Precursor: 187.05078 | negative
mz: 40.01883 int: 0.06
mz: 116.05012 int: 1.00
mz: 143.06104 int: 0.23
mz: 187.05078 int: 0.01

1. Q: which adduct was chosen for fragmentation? [M-H]-
2. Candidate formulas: C7H12ClF3 (+0.5 ppm), C5H9ClN6 (+1.8 ppm), C10H8N2O2 (-2.8 ppm), C5H8F4N2O (+4.2 ppm)
3. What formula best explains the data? C10H8N2O2
4. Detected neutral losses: CO2 (carbon dioxide) to 143.06104
5. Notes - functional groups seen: carboxylic acid, benzene ring, pyrazole
6. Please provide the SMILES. OC(=O)c1ccnn1-c1ccccc1
7. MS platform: Orbitrap ID-X
8. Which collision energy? NCE 15/20/60 merged
